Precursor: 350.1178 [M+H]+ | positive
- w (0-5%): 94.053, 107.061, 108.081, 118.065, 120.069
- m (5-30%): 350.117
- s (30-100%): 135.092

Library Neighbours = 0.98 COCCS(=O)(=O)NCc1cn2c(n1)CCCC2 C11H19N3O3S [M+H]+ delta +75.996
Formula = C16H19N3O4S
Precursor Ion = C16H20N3O4S+
Fragments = 135.092 C8H11N2+
Smiles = O=S(=O)(NCc1cn2c(n1)CCCC2)c1ccc2c(c1)OCCO2
Instrument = Bruker timsTOF Pro 2
Collision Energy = stepped 20/40/60 eV
Ccs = 185.3
